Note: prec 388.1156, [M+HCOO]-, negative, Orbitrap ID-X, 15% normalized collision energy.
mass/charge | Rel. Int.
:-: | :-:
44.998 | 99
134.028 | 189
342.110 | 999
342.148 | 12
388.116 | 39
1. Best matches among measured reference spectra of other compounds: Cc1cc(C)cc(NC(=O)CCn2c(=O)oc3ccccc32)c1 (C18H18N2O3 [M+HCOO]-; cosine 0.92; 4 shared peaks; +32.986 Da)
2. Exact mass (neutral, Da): 343.1177
3. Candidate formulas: C18H21N3S2 (-0.9 ppm), C12H20F3N3O3S (-1.0 ppm), C20H16F3NO (-2.9 ppm); 31 CHNOPSFCl formulas within 5 ppm
4. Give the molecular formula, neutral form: C12H20F3N3O3S
5. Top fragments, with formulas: 342.110 C12H19F3N3O3S-, 134.028 C4H8NO2S-
6. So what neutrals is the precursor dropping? CH2O2 (formic acid from the adduct) to 342.110
7. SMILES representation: O=C(NCC1CCN(CC(F)(F)F)C1)N1CCS(=O)(=O)CC1
